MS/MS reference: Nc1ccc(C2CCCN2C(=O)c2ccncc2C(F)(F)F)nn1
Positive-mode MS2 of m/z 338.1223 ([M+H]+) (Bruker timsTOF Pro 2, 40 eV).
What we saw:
(174.0166, 4.8) <C7H3F3NO+>, (148.0875, 100.0), (146.0721, 11.6), (133.0640, 30.6), (131.0609, 9.8) <C8H7N2+>, (121.0763, 4.7) <C7H9N2+>
Collision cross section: 168.7
